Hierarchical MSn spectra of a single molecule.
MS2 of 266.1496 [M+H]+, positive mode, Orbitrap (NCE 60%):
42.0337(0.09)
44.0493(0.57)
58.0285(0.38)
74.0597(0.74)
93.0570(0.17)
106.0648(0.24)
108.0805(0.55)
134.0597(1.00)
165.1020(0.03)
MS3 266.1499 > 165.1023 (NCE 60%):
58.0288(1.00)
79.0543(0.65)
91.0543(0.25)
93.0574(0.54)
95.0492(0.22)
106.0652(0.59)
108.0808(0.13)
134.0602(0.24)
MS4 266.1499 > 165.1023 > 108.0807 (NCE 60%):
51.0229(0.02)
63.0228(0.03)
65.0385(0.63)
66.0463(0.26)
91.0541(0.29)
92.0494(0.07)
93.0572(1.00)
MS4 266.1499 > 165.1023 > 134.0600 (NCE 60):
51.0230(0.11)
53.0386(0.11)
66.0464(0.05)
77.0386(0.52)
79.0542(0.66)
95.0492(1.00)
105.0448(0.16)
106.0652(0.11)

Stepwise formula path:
C13H20N3O3+ -(C4H7NO2)-> C9H13N2O+ -(C2H3NO)-> C7H10N+
C13H20N3O3+ -(C4H7NO2)-> C9H13N2O+ -(CH5N)-> C8H8NO+
Molecular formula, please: C13H19N3O3
Structure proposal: CNC(=O)c1ccc(NC(=O)C(N)COC)c(C)c1
